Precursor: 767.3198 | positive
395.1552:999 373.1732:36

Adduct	[2M+Na]+
Neutral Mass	372.1661
Formula	C18H23F3N2O3
Instrument	Bruker timsTOF Pro 2
Collision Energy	stepped 20/40/60 eV
Ccs	253.1
